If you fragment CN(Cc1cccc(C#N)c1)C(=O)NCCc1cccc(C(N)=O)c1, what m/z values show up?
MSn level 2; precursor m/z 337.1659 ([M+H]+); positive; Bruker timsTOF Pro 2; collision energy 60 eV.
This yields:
(77.0385 15.7) <C6H5+>|(79.0541 2.3) <C6H7+>|(89.0386 20.0) <C7H5+>|(91.0544 19.7) <C7H7+>|(103.0545 27.3) <C8H7+>|(105.0700 5.9) <C8H9+>|(116.0498 100.0) <C8H6N+>|(118.0655 25.6) <C8H8N+>|(128.0501 3.3) <C9H6N+>|(131.0494 5.8) <C9H7O+>|(145.0763 9.2) <C9H9N2+>|(146.0599 4.6) <C9H8NO+>|(174.0564 5.1) <C10H8NO2+>
